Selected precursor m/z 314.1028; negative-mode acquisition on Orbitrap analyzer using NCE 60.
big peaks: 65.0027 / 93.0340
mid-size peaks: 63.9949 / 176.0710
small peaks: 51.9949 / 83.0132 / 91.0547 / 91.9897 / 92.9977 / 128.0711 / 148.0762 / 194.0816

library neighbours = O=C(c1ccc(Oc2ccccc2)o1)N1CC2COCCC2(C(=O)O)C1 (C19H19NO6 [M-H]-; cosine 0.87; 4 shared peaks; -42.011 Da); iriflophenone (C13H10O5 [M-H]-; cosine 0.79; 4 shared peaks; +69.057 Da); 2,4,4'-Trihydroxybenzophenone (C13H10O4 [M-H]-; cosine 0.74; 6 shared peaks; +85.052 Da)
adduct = [M-H]-
formula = C17H17NO5
fragments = 176.0710 C10H10NO2-; 93.0340 C6H5O-; 65.0027 C4HO-
rdbe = 10
groups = carboxylic acid, amide, benzene ring, piperidine, furan
smiles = O=C(O)C1CCN(C(=O)c2ccc(Oc3ccccc3)o2)CC1
